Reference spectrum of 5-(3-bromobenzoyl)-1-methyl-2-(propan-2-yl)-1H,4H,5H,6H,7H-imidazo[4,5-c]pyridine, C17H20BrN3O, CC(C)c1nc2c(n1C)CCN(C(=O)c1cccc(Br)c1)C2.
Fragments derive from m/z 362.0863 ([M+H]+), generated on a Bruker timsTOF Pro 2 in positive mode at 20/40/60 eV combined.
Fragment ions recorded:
[362.0866, 1000][C17H21BrN3O+] [182.9446, 564][C7H4BrO+] [163.1235, 42][C10H15N2+] [154.9498, 228][C6H4Br+] [151.1239, 183][C9H15N2+] [136.1001, 57][C8H12N2+] [135.0925, 46][C8H11N2+] [121.0764, 23][C7H9N2+]
